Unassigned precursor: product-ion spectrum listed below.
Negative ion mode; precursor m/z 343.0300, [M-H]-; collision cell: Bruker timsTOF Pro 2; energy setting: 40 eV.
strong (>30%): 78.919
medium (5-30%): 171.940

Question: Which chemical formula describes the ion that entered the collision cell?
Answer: C13H16BrN2O4-
Question: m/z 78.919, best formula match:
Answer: Br-
Question: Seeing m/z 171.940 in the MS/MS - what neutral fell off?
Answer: C8H13NO3
Question: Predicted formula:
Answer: C13H17BrN2O4
Question: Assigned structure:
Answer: CC1OCCC1(O)CNC(=O)Cn1cc(Br)ccc1=O
